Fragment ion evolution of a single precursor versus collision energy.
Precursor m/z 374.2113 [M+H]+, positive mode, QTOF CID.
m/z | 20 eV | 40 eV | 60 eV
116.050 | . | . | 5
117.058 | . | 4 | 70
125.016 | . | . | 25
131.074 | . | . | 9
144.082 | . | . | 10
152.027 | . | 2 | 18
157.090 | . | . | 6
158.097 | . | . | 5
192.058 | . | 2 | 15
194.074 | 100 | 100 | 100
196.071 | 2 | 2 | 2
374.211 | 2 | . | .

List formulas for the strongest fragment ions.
194.074 C11H13ClN+, 192.058 C11H11ClN+, 152.027 C8H7ClN+, 125.016 C7H6Cl+, 117.058 C8H7N+
Formula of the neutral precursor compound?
C20H28ClN5
Molecular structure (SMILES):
CC(C)c1nc2n(n1)CC(NCc1c(Cl)cccc1N1CCCC1)CC2
